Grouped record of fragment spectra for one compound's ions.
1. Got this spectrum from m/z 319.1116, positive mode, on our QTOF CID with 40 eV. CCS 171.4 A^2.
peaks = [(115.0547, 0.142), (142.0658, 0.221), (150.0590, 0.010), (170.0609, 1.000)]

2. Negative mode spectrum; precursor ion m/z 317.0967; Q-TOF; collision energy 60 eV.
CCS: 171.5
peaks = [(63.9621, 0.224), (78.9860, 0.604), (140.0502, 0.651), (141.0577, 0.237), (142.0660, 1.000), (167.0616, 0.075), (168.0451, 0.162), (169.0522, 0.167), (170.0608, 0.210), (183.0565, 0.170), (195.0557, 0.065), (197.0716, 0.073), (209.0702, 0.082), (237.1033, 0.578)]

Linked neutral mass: 318.1043 from 319.1116 as [M+H]+, 318.1040 from 317.0967 as [M-H]-
FORMULA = C16H18N2O3S
FRAGMENTS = from the [M-H]- precursor, 237.1033 C15H13N2O-; 142.0660 C10H8N-; 140.0502 C10H6N-; 78.9860 CH3O2S-; 63.9621 O2S-
SMILES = CS(=O)(=O)C1CCN(C(=O)c2c[nH]cc2-c2ccccc2)C1
NAME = 3-(3-methanesulfonylpyrrolidine-1-carbonyl)-4-phenyl-1H-pyrrole
